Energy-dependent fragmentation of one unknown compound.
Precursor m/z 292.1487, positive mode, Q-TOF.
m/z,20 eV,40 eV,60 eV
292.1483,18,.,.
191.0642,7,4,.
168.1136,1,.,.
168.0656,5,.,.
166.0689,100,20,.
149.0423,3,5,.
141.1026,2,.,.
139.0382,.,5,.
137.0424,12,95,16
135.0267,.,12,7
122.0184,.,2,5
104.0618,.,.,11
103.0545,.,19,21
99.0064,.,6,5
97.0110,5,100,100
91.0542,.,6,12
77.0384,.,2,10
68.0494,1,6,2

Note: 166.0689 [C9H12NS+] is the top peak at low CE, replaced by 97.0110 [C5H5S+] once the energy is high.
1. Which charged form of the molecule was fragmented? [M+H]+
2. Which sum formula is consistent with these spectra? C15H21N3OS
3. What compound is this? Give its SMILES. CC(C)(C)c1nc(CN2CCCC2c2ccsc2)no1
4. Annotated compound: 5-tert-butyl-3-{[2-(thiophen-3-yl)pyrrolidin-1-yl]methyl}-1,2,4-oxadiazole
